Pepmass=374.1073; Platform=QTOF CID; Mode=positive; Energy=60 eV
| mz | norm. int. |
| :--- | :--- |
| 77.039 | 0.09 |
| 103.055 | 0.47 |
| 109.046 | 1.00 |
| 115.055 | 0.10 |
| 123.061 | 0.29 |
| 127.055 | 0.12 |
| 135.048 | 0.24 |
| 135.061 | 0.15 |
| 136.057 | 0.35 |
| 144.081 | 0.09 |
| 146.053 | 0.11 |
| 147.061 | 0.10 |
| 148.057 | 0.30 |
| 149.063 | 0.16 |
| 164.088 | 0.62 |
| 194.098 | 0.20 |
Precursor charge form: [M+H]+. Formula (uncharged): C19H17ClFN3O2. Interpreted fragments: 194.098 C11H13FNO+, 164.088 C10H11FN+, 149.063 C9H8FN+, 148.057 C9H7FN+, 136.057 C8H7FN+, 135.048 C8H6FN+, 123.061 C8H8F+, 109.046 C7H6F+. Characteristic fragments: 109.046 = fluorobenzyl. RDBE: 12. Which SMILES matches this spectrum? N1(Cc2nc(-c3cccc(Cl)c3)no2)CCOC(c2ccccc2F)C1.
